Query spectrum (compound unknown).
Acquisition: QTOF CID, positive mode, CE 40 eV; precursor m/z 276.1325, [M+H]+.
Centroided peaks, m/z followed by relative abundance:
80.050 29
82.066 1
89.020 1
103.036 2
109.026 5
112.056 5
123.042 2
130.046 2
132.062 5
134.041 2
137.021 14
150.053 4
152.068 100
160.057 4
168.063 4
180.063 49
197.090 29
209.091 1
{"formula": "C12H16F3N3O", "smiles": "CN1CC(C(=O)NCc2ccc[nH]2)C(C(F)(F)F)C1"}
